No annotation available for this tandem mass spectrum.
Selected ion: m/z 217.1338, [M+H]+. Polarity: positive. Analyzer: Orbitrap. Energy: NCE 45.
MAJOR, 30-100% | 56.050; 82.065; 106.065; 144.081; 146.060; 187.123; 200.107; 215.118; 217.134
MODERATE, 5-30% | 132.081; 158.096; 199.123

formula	C13H16N2O
smiles	O=C1Nc2ccccc2CC12CCNCC2
